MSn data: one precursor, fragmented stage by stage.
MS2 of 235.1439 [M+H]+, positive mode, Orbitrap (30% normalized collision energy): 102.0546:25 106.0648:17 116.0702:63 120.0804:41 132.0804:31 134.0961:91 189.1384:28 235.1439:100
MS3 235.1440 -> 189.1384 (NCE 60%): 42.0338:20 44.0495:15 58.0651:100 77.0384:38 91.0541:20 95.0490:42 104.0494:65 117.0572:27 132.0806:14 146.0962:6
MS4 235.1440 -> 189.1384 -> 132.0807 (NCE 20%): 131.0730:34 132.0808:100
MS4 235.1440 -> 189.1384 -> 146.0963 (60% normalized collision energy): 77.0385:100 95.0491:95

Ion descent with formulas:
C13H19N2O2+ -(CH2O2)-> C12H17N2+ -(C3H7N)-> C9H10N+
C13H19N2O2+ -(CH2O2)-> C12H17N2+ -(C2H5N)-> C10H12N+
Based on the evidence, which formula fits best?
C13H18N2O2
Top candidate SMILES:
C1CN(CC(=O)O)CCN(c2ccccc2)C1
